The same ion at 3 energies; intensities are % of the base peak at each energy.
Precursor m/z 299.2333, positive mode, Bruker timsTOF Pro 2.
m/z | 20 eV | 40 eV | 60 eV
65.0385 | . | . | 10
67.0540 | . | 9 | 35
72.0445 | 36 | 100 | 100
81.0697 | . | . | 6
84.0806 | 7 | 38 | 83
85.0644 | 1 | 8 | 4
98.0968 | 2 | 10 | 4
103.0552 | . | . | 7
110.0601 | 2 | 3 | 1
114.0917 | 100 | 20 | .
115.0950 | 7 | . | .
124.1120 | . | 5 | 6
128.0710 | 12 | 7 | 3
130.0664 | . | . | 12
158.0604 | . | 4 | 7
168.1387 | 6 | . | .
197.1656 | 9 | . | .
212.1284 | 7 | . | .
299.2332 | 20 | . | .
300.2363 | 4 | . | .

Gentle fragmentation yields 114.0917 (C6H12NO+) as the main ion, while stronger fragmentation makes 72.0445 (C3H6NO+) the main ion.
ADDUCT: [M+H]+
FORMULA: C16H30N2O3
SMILES: CCN(C(=O)N1CCC(OC2CCOCC2)CC1)C(C)C
